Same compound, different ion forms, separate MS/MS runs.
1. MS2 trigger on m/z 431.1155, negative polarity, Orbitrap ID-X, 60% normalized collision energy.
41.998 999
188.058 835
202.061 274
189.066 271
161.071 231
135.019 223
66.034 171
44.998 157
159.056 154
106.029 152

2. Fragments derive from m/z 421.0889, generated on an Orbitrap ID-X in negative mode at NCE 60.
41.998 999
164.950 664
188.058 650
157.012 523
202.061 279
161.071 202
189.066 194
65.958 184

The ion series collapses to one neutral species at 386.1173 from 431.1155 as [M+HCOO]-, 386.1195 from 421.0889 as [M+Cl]-.
{"formula": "C19H16F2N4O3", "fragments": "from the [M+Cl]- precursor, 41.998 CNO-", "smiles": "O=C(Cn1cc(-c2nc(C3CC3)no2)ccc1=O)NCc1ccc(F)cc1F"}
